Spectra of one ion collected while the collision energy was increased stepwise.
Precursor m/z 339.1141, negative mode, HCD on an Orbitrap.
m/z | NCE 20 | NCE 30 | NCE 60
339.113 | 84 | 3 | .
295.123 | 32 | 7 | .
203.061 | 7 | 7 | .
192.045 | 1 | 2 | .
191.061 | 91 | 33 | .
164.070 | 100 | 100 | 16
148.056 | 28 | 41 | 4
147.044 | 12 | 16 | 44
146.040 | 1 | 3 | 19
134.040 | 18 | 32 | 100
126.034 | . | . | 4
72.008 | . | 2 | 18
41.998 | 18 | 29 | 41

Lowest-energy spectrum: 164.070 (C9H10NO2-) on top. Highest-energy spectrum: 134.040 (C8H5FN-) on top.
Question: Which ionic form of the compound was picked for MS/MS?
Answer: [M-H]-
Question: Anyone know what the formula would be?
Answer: C19H17FN2O3
Question: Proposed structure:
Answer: c1ccccc1CC(NC(=O)Cn1ccc2ccc(F)cc21)C(=O)O
